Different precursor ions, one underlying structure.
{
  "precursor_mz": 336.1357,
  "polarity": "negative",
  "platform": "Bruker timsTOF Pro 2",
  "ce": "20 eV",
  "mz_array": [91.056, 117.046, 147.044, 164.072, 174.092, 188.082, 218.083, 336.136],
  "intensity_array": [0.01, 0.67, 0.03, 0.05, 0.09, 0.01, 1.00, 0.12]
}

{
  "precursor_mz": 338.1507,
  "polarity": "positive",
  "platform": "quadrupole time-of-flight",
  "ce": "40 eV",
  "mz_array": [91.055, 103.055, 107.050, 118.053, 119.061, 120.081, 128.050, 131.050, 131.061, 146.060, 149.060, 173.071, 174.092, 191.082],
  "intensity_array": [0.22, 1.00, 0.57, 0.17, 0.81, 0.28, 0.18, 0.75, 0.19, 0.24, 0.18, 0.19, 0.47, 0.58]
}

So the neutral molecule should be 337.1430 from 336.1357 as [M-H]-; 337.1434 from 338.1507 as [M+H]+.
Elemental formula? C19H19N3O3. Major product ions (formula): from the [M-H]- precursor, 218.083 C12H12NO3-, 174.092 C11H12NO-, 164.072 C9H10NO2-, 117.046 C7H5N2-. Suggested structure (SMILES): O=C(CCn1cnc2ccccc21)NC(Cc1ccccc1)C(=O)O.
